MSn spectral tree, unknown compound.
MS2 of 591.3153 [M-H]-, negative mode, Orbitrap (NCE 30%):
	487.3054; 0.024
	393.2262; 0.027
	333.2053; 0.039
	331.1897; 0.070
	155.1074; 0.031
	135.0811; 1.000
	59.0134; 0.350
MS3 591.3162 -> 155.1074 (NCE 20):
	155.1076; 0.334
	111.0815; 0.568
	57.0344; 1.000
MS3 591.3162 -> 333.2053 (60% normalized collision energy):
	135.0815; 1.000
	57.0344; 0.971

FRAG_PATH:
C32H47O10- -(C23H32O8)-> C9H15O2-
C32H47O10- -(C12H18O6)-> C20H29O4-
{"formula": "C32H48O10", "class": "Lipids and lipid-like molecules > Prenol lipids > Triterpenoids", "smiles": "CC(=O)OC(C)(C)CCC(=O)C(C)(O)C1C(O)CC2(C)C3CC=C(C(C)(C)C(=O)O)C(CC(=O)O)C3(C)C(=O)CC12C", "reported_from": "Trichosanthes cucumeroides"}
